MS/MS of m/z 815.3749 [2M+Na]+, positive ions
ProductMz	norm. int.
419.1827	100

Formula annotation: C20H24N6O3
MS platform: Bruker timsTOF Pro 2
Energy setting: 40 eV
